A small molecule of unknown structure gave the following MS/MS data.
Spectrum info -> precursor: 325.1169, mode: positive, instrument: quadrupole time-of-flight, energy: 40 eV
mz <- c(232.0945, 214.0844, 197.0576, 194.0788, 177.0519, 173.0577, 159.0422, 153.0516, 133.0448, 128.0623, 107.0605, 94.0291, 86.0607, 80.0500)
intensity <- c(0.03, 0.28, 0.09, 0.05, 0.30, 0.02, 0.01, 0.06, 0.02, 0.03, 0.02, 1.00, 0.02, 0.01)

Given [M+H]+, one obtains M = 325.1169 - 1.0073 = 324.1096 Da.
At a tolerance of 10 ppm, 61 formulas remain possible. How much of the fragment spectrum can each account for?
C11H13FN8O3 +0.5 ppm, 100%
C11H21N2O7P +3.0 ppm, 99%
C16H15F3N2O2 +3.3 ppm, 100%
C14H12N8O2 +4.0 ppm, 99%
C10H17FN4O7 +4.6 ppm, 99%
The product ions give C16H15F3N2O2 and C11H13FN8O3 the same support; formula: C16H15F3N2O2 (+3.3 ppm, RDBE 9).
Top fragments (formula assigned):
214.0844 C11H11F3N+, loss of C5H5NO2
197.0576 C11H8F3+, loss of C5H8N2O2
153.0516 C9H7F2+, loss of C7H9FN2O2
128.0623 C10H8+, loss of C6H8F3N2O2
94.0291 C5H4NO+, loss of C11H12F3NO
Structural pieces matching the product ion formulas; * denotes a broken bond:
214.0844 *C1CC(c2ccc(C(F)(F)F)cc2)N(*)C1
94.0291 *C(=O)c1ccc[nH]1
These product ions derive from O=C(c1ccc[nH]1)N1CC(O)CC1c1ccc(C(F)(F)F)cc1, molecular formula C16H15F3N2O2.
